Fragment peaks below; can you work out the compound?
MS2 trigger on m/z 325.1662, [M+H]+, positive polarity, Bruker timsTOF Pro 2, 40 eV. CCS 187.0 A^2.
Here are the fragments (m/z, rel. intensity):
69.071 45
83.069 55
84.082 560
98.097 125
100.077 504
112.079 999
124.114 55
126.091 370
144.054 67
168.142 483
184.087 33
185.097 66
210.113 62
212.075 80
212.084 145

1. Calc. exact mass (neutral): 324.1586
2. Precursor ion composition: C18H21N4O2+
3. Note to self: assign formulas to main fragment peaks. 212.084 C12H10N3O+, 112.079 C6H10NO+, 100.077 C5H10NO+, 98.097 C6H12N+, 84.082 C5H10N+, 69.071 C5H9+
4. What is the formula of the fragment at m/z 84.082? C5H10N+
5. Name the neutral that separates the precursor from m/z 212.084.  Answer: C6H11NO
6. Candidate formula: C18H20N4O2
7. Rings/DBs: 11
8. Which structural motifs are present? amide; benzene ring
9. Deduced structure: O=C(NC1CC2CCC1O2)c1ccc(-c2nc(C3CC3)n[nH]2)cc1
